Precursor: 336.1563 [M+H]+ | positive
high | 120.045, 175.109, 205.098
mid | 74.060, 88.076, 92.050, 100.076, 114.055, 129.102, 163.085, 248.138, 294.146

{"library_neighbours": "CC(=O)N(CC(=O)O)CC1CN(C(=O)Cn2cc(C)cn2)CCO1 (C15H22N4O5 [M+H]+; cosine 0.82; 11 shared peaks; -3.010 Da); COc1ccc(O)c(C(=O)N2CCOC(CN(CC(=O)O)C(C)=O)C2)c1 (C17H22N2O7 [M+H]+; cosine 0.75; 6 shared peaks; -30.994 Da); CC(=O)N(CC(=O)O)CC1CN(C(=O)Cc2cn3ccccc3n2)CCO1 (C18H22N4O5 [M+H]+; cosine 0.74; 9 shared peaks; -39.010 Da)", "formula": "C16H21N3O5", "diagnostic_ions": "100.076 = methylene-morpholinium", "smiles": "CC(=O)N(CC(=O)O)CC1CN(C(=O)Cc2cccnc2)CCO1", "instrument": "Bruker timsTOF Pro 2", "collision_energy": "40 eV", "ccs": "168.6"}
